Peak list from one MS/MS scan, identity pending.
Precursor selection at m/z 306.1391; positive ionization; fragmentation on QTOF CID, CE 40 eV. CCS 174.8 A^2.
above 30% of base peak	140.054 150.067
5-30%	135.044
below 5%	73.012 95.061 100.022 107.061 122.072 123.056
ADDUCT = [M+H]+
FORMULA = C14H19N5OS
SMILES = n1cc(NC(=O)NC(C)(C)c2ncc(C)s2)cnc1CC
